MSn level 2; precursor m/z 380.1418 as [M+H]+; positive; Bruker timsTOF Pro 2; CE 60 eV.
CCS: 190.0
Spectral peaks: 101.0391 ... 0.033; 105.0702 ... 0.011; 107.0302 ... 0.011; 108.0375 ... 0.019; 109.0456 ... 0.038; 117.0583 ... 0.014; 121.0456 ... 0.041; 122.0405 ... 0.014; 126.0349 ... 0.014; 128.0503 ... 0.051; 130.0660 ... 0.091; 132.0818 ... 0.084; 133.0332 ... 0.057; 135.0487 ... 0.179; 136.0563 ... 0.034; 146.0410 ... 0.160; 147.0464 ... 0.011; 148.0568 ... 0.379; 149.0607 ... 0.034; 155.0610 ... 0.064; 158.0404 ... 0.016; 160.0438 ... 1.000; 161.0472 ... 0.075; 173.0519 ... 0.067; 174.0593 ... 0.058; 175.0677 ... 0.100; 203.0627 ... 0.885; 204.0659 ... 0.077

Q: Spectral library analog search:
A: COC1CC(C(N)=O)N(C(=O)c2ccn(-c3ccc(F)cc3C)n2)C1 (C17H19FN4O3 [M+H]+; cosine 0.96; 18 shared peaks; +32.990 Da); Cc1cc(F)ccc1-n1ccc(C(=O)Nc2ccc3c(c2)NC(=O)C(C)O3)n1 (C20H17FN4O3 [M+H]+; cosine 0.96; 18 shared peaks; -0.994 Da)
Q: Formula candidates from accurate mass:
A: C13H23ClFN7OS (-3.2 ppm), C11H26ClN3O9 (-3.3 ppm), C21H18FN3O3 (+3.4 ppm), C11H28ClFN5O2PS (-7.6 ppm), C15H29Cl2F2NOS (+8.0 ppm); 112 CHNOPSFCl formulas within 10 ppm
Q: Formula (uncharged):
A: C21H18FN3O3
Q: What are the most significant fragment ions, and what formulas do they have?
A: 203.0627 C11H8FN2O+, 160.0438 C9H5FN2+, 146.0410 C9H5FN+
Q: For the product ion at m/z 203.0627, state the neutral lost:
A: C10H11NO2
Q: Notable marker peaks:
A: 109.0456 = fluorobenzyl
Q: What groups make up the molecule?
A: carboxylic acid; amide; benzene ring; pyrazole; aryl fluoride
Q: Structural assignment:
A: Cc1cc(F)ccc1-n1ccc(C(=O)N2Cc3ccccc3CC2C(=O)O)n1
Q: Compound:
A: 2-[1-(4-fluoro-2-methylphenyl)-1H-pyrazole-3-carbonyl]-1,2,3,4-tetrahydroisoquinoline-3-carboxylic acid
